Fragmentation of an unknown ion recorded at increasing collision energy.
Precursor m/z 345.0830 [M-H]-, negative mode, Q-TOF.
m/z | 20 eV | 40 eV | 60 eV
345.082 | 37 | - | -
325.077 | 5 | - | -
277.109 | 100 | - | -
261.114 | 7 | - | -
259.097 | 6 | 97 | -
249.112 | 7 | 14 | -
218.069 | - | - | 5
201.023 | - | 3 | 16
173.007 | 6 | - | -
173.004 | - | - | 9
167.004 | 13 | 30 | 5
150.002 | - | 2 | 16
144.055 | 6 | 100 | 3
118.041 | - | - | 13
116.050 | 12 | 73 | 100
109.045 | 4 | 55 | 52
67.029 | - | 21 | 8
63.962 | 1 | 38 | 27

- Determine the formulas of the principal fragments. 201.023 C9H5N4S-; 150.002 C7H4NOS-; 144.055 C8H6N3-; 67.029 C3H3N2-; 63.962 O2S-
- Composition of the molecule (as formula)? C16H15FN4O2S
- Any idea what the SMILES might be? c1nc(-n2cccn2)ccc1CNS(=O)(=O)Cc1ccccc1F
